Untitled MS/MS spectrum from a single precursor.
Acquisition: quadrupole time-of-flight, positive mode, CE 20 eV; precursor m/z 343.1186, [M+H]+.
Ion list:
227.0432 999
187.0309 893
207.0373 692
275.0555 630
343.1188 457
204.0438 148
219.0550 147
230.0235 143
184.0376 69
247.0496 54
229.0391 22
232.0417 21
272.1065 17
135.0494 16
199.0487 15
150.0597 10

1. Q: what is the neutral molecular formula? C15H14F4N4O
2. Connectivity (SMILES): O=C(NC1CCCC1)c1nnn(-c2ccccc2F)c1C(F)(F)F
